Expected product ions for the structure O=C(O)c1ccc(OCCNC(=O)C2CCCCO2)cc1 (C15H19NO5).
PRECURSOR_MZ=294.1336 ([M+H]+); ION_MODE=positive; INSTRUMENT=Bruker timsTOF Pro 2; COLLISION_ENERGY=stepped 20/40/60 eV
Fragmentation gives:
67.0545 11
72.0446 7
85.0651 100
156.1025 79
182.0819 23
276.1238 3
294.1341 19
